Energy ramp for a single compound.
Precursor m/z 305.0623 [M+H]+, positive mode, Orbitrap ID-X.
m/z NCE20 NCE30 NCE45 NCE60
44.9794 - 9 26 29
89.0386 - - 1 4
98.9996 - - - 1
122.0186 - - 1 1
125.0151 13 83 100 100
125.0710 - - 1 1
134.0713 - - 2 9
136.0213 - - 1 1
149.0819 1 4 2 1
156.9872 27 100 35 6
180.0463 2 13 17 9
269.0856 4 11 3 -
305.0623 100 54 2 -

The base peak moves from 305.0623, C14H14ClN4S+, at the lowest energy to 125.0151, C7H6Cl+, at the highest.
Give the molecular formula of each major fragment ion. 269.0856 C14H13N4S+; 180.0463 C7H8N4S+; 156.9872 C7H6ClS+; 125.0151 C7H6Cl+; 44.9794 CHS+
Give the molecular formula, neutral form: C14H13ClN4S
Substance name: 3-[(2-chlorobenzyl)thio]-5,7-dimethyl[1,2,4]triazolo[4,3-a]pyrimidine
Resolved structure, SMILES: Cc1cc(C)n2c(SCc3ccccc3Cl)nnc2n1
